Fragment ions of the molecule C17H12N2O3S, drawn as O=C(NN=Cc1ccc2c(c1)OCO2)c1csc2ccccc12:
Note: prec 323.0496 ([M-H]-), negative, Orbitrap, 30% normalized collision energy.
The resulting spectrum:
41.9982 96
118.0296 46
133.0116 30
158.0067 42
174.0015 17
176.0172 25
201.0126 13
239.0534 10
266.0406 22
267.0491 11
295.0532 24
323.0497 100
